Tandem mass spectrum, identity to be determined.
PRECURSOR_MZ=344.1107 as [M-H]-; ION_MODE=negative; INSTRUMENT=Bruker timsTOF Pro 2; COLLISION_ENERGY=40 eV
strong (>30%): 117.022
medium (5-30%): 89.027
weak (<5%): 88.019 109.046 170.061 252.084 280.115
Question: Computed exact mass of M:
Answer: 345.1176
Question: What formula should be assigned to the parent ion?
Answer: C19H16F2NO3-
Question: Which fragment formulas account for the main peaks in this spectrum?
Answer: 252.084 C16H11FNO-, 117.022 C7H3NO-
Question: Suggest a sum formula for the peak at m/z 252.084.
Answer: C16H11FNO-
Question: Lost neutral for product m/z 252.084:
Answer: C3H5FO2
Question: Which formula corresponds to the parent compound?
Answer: C19H17F2NO3
Question: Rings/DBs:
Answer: 11
Question: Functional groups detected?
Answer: carboxylic acid, amide, benzene ring, aryl fluoride
Question: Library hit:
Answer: 3-fluoro-4-({1-[(3-fluorophenyl)methyl]cyclobutyl}carbamoyl)benzoic acid
Question: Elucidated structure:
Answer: O=C(O)c1ccc(C(=O)NC2(Cc3cccc(F)c3)CCC2)c(F)c1
